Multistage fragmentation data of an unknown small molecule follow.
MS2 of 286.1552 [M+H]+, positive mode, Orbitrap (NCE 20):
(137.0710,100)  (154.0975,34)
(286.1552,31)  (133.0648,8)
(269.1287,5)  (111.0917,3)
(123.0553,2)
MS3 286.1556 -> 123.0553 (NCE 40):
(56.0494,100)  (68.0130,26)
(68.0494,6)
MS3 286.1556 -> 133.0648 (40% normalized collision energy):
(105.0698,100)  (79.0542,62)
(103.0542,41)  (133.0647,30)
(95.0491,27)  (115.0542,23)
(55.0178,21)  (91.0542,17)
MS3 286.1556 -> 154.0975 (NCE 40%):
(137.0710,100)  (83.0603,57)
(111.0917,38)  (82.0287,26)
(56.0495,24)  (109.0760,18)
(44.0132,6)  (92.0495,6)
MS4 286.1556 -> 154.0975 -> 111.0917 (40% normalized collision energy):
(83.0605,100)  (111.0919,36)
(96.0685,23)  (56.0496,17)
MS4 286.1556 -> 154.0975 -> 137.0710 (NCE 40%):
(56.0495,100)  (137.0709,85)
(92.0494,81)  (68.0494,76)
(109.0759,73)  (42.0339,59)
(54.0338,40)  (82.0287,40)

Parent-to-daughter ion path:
C16H20N3O2+ -(C10H13NO)-> C6H7N2O+
C16H20N3O2+ -(C7H11N3O)-> C9H9O+
C16H20N3O2+ -(C9H8O)-> C7H12N3O+ -(CHNO)-> C6H11N2+
C16H20N3O2+ -(C9H8O)-> C7H12N3O+ -(H3N)-> C7H9N2O+
1. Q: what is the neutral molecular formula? C16H19N3O2
2. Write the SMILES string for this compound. CCc1nn(C)cc1C(=O)NC1c2ccccc2CC1O
